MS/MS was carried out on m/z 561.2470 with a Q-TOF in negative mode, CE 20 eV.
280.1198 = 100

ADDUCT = [2M-H]-
NEUTRAL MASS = 281.1263
FORMULA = C14H19NO5
